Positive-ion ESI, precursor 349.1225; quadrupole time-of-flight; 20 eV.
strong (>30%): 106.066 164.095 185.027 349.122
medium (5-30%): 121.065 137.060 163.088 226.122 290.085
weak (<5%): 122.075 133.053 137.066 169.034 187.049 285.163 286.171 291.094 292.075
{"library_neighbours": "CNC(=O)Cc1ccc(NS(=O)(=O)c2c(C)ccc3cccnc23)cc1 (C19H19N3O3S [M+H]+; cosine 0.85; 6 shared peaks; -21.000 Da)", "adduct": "[M+H]+", "candidate_formulas": "C14H27ClF2OS2 (-2.2 ppm), C17H20N2O4S (+2.4 ppm), C9H24N4O6S2 (+4.3 ppm), C17H20F4OS (-5.4 ppm); 94 CHNOPSFCl formulas within 10 ppm", "formula": "C17H20N2O4S", "precursor_ion": "C17H21N2O4S+", "smiles": "CNC(=O)Cc1ccc(NS(=O)(=O)c2ccc(OC)cc2C)cc1"}
